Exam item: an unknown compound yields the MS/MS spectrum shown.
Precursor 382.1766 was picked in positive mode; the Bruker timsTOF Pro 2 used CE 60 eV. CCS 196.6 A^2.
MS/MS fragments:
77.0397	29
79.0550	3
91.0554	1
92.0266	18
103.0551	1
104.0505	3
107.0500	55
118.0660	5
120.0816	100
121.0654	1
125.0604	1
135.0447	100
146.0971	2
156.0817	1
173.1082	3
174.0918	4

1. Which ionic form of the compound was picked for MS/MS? [M+H]+
2. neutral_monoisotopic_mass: 381.1689
3. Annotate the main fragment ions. 174.0918 C11H12NO+, 135.0447 C8H7O2+, 120.0816 C8H10N+, 118.0660 C8H8N+, 107.0500 C7H7O+, 79.0550 C6H7+, 77.0397 C6H5+
4. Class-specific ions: 135.0447 = methylenedioxybenzyl or methoxybenzoyl; 77.0397 = phenyl
5. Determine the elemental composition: C21H23N3O4
6. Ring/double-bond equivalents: 12
7. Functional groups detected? amide, lactam, methoxy, benzene ring
8. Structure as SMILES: O=C(CNC(=O)c1cccc(OC)c1)NC1CC(C)N(c2ccccc2)C1=O
